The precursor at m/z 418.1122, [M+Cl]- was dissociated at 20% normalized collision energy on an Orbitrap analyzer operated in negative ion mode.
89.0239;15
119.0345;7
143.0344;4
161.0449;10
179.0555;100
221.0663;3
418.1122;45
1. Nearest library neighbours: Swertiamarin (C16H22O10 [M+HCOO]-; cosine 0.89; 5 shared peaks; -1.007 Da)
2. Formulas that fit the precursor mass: C14H25NO11 (+0.1 ppm), C16H28ClFNO4P (-0.1 ppm), C19H27ClNO3P (+2.8 ppm), C13H20F3N5O5 (+3.0 ppm), C12H21F3N7O2P (-4.8 ppm); 49 CHNOPSFCl formulas within 5 ppm
3. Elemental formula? C14H25NO11
4. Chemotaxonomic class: Organic oxygen compounds > Organooxygen compounds
5. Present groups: amide, alcohol, glycoside
6. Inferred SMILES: C1(O)OC(CO)C(OC2OC(CO)C(O)C(O)C2O)C(O)C1NC(C)=O
7. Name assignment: N-acetyllactosamine
